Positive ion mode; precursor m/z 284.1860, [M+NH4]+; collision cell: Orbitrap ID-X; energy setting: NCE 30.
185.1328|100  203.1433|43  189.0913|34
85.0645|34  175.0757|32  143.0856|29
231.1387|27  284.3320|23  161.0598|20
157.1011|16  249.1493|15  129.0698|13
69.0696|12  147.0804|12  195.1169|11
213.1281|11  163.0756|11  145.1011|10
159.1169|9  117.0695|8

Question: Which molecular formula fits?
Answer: C15H22O4
Question: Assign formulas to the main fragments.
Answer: 203.1433 C14H19O+; 189.0913 C12H13O2+; 185.1328 C14H17+
Question: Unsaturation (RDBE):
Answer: 5
Question: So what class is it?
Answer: Prenol lipids / Terpene lactones
Question: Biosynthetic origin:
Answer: Terpenoids; Sesquiterpenoids; Germacrane sesquiterpenoids
Question: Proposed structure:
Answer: C=C1C(=O)OC2CC(C)=C(C(C)CCCO)C(O)C12
Question: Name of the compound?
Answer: britannilactone
